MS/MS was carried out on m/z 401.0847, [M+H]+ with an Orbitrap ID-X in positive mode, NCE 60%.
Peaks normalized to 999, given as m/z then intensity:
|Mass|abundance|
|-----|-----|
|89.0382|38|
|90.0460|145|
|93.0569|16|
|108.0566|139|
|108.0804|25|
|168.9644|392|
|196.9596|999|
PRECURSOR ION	C20H22BrN2O2+
FRAGMENTS	196.9596 C8H6BrO+; 168.9644 C7H6Br+; 90.0460 C7H6+; 89.0382 C7H5+
FORMULA	C20H21BrN2O2
RDBE	11
SMILES	Cc1ccc(Br)c(C(=O)N2CCC(C(=O)N(C)c3ccccc3)C2)c1
